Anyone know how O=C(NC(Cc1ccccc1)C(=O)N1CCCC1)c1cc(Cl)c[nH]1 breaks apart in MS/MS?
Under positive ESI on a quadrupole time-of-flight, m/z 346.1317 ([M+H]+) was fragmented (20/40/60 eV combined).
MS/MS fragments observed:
High (>30%): [120.081 [C8H10N+] 72.081 [C4H10N+]]
Mid (5-30%): [247.064 [C13H12ClN2O+] 103.055 [C8H7+] 219.150 [C13H19N2O+] 275.059 [C14H12ClN2O2+]]
Low (<5%): [127.990 [C5H3ClNO+] 77.039 [C6H5+] 93.070 [C7H9+]]
CCS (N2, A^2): 180.7
